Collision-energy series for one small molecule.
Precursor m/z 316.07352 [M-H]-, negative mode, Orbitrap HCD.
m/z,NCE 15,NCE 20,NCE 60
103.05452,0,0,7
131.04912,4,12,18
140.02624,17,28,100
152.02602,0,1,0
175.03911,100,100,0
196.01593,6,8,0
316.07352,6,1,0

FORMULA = C17H16ClNO3
SMILES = Clc1cccc(NC(CC(=O)c2ccccc2)C(=O)O)c1C
